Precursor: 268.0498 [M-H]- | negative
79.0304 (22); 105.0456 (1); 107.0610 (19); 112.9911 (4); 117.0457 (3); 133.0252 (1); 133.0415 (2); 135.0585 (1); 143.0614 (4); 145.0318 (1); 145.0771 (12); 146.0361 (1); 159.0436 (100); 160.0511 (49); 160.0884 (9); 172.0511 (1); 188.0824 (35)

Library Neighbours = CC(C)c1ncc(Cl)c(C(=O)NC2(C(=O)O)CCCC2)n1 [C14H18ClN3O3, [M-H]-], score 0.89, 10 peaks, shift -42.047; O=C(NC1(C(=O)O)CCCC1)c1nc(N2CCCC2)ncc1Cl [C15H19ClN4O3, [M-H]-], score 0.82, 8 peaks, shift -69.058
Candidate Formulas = C11H12ClN3O3 (+1.3 ppm), C12H7F4N3 (-2.0 ppm), C10H12N3O4P (+2.0 ppm), C10H17Cl2NO3 (-5.5 ppm), C9H9ClFN7 (-7.9 ppm); 27 CHNOPSFCl formulas within 10 ppm
Formula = C11H12ClN3O3
Fragments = 188.0824 C10H10N3O-; 160.0884 C9H10N3-; 160.0511 C8H6N3O-; 112.9911 C4H2ClN2-; 79.0304 C4H3N2-
Groups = carboxylic acid, amide, pyrimidine, aryl chloride
Smiles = O=C(NC1(C(=O)O)CCCC1)c1ncncc1Cl
Name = 1-(5-chloropyrimidine-4-amido)cyclopentane-1-carboxylic acid
Instrument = Bruker timsTOF Pro 2
Collision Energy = 40 eV
Ccs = 161.4
